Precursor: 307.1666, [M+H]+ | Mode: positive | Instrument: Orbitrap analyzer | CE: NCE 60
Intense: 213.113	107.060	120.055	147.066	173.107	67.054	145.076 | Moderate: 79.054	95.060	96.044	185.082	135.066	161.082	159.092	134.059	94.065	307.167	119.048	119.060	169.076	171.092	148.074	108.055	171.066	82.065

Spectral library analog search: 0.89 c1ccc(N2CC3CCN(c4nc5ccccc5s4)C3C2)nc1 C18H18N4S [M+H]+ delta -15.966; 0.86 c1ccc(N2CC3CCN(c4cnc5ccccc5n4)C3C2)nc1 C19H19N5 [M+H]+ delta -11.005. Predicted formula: C17H18N6. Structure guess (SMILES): C12CCN(c3ccc4nccn4n3)C1CN(c1ccccn1)C2. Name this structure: 2-(1-{imidazo[1,2-b]pyridazin-6-yl}-octahydropyrrolo[3,4-b]pyrrol-5-yl)pyridine.
